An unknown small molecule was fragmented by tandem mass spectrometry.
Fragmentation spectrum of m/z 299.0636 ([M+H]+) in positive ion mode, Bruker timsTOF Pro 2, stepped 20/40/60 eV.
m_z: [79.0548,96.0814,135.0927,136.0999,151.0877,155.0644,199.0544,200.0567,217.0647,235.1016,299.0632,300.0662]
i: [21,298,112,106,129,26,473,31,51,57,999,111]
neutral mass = 298.0558
fragments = 199.0544 C8H11N2O2S+; 136.0999 C8H12N2+; 135.0927 C8H11N2+
formula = C11H14N4O2S2
smiles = c1cnc(NS(=O)(=O)c2cn3c(n2)CCCC3C)s1
